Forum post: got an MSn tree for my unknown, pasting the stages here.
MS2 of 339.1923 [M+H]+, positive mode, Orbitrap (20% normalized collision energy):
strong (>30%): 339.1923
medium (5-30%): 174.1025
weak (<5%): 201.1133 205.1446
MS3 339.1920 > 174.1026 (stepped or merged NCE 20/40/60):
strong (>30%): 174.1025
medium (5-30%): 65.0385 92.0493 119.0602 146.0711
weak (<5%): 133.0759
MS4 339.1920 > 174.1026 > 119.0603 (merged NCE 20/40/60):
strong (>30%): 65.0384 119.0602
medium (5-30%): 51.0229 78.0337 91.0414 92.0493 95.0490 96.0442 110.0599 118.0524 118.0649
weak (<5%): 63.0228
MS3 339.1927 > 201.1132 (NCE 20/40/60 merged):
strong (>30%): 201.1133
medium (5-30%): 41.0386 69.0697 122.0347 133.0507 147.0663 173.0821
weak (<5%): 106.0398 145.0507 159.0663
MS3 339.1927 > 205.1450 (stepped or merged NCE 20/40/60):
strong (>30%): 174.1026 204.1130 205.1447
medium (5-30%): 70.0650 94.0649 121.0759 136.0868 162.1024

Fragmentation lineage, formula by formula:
C18H23N6O+ -(C8H11N3O)-> C10H12N3+ -(C3H5N)-> C7H7N2+
C18H23N6O+ -(C7H10N2O)-> C11H13N4+
C18H23N6O+ -(C7H6N2O)-> C11H17N4+
formula: C18H22N6O
smiles: CN(C(=O)c1cc(C2CC2)[nH]n1)C1CN(c2cc3c(nn2)CCC3)C1
